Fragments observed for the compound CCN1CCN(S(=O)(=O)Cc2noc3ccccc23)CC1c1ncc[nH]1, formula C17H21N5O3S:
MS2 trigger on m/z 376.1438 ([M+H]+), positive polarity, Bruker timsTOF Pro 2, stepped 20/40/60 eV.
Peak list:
| Ion m/z | INTENSITY |
| :-: | :-: |
| 112.1000 | 100.0 |
| 244.1449 | 46.9 |
| 97.0767 | 35.7 |
| 376.1444 | 33.9 |
| 308.1076 | 7.9 |
| 69.0457 | 7.4 |
| 111.0924 | 5.6 |
| 83.0610 | 2.8 |
